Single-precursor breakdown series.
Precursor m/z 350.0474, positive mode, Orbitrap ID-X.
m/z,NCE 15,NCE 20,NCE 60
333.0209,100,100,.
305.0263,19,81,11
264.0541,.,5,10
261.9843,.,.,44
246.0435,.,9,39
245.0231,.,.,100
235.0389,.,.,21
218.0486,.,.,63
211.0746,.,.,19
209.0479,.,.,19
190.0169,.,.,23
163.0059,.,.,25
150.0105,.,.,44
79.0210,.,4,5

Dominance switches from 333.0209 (C14H10ClN4O2S+) to 245.0231 (C11H6ClN4O+) across the collision energy range.
{"adduct": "[M+H]+", "fragments": "333.0209 C14H10ClN4O2S+, 305.0263 C13H10ClN4OS+, 261.9843 C11H5ClN3OS+, 245.0231 C11H6ClN4O+", "formula": "C14H12ClN5O2S", "class": "Organoheterocyclic compounds > Azoles > Pyrazoles", "name": "HS38", "smiles": "CC(Sc1nc2c(cnn2-c2cccc(Cl)c2)c(=O)[nH]1)C(N)=O"}
